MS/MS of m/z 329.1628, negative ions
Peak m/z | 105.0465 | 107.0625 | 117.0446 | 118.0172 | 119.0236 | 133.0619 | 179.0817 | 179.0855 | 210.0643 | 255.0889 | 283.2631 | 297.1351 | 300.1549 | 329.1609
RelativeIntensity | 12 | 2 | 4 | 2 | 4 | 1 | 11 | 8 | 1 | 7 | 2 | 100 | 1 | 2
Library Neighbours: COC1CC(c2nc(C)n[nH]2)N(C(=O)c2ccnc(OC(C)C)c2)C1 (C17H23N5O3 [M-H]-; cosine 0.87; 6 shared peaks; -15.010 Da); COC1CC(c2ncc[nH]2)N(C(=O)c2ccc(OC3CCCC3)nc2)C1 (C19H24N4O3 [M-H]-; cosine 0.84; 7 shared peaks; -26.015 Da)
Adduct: [M-H]-
Formula: C17H22N4O3
Fragments: 297.1351 C16H17N4O2-, 179.0817 C9H11N2O2-, 105.0465 C6H5N2-
Smiles: COC1CC(c2ncc[nH]2)N(C(=O)c2ccc(OC(C)C)nc2)C1
Instrument: Bruker timsTOF Pro 2
Collision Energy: stepped 20/40/60 eV
Ccs: 186.4
